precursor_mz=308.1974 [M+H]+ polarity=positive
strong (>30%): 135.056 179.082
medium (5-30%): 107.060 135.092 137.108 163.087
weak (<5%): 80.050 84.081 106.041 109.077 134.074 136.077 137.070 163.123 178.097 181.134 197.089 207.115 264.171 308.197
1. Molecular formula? C16H25N3O3
2. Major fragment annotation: 264.171 C14H22N3O2+, 179.082 C9H11N2O2+, 163.087 C9H11N2O+, 137.108 C8H13N2+, 135.092 C8H11N2+, 135.056 C7H7N2O+, 109.077 C6H9N2+, 107.060 C6H7N2+
3. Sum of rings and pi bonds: 6
4. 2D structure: CCn1nc2c(c1C(=O)NCC1CC(O)C1)CC(C)OC2C
5. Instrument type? Bruker timsTOF Pro 2
6. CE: 40 eV
7. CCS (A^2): 176.7
